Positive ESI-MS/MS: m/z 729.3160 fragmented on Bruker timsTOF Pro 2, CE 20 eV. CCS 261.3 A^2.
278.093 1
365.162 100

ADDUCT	[2M+H]+
NEUTRAL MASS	364.1535
FORMULA	C20H20N4O3
FRAGMENTS	365.162 C20H21N4O3+
SMILES	Cc1ccc(NC(=O)c2ncc3ccccn23)cc1C(=O)N1CCOCC1
